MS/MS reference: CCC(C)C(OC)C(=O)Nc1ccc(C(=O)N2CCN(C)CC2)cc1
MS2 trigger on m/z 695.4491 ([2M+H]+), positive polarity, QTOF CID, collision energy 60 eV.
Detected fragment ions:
[101.0963,8] C6H13O+
[120.0445,23] C7H6NO+
[220.1330,4] C13H18NO2+
[248.1288,100] C14H18NO3+
